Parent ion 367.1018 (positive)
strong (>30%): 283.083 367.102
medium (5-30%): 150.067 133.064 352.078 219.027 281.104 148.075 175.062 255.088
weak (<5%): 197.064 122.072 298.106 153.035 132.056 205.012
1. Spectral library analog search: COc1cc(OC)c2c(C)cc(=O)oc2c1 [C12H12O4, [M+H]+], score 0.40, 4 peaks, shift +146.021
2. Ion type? [M+H]+
3. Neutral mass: 366.0940
4. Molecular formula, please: C16H13F3N4O3
5. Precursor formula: C16H14F3N4O3+
6. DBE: 11
7. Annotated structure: COc1ccc(OC(F)(F)F)c(C(=O)Nc2ccc3nc(C)nn3c2)c1
8. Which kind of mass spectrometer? Bruker timsTOF Pro 2
9. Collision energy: 40 eV
10. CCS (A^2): 181.2
